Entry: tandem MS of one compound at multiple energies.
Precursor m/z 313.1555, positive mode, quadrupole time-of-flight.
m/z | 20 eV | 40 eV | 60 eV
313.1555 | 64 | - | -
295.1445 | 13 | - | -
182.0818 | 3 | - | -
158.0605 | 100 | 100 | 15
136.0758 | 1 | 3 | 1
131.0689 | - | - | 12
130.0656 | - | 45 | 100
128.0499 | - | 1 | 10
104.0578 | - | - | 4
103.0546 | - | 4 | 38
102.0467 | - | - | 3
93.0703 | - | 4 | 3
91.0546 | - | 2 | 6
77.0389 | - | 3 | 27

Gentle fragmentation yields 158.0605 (C10H8NO+) as the main ion, while stronger fragmentation makes 130.0656 (C9H8N+) the main ion.
How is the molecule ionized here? [M+H]+
List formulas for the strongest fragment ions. 295.1445 C18H19N2O2+; 158.0605 C10H8NO+; 130.0656 C9H8N+; 128.0499 C9H6N+; 103.0546 C8H7+; 77.0389 C6H5+
Provide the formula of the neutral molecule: C18H20N2O3
Proposed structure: Cn1ccc2c(C(=O)N3CCC4(CC3)CC4C(=O)O)cccc21
